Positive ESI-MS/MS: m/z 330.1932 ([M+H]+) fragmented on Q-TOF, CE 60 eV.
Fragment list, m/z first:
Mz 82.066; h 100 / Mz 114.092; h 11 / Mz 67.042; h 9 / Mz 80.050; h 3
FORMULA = C17H23N5O2
FRAGMENTS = 114.092 C6H12NO+, 82.066 C5H8N+, 67.042 C4H5N+
SMILES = C(#N)c1ccc(N2CCN(C(=O)C3CC(OC)CN3C)CC2)cn1
NAME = 5-{4-[(2S,4S)-4-methoxy-1-methylpyrrolidine-2-carbonyl]piperazin-1-yl}pyridine-2-carbonitrile
